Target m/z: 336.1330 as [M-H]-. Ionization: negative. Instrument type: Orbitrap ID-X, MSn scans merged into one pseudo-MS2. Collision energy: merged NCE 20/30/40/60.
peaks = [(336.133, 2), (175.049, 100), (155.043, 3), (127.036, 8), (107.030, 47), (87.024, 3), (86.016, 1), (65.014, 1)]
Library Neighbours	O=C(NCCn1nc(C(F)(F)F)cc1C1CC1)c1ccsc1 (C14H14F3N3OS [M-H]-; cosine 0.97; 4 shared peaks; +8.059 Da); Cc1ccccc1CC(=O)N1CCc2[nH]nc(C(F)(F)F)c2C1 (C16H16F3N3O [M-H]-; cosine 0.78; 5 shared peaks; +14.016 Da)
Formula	C17H18F3N3O
Fragments	175.049 C7H6F3N2-; 155.043 C7H5F2N2-
Rdbe	9
Smiles	c1ccc(C)c(C(=O)NCCn2nc(C(F)(F)F)cc2C2CC2)c1
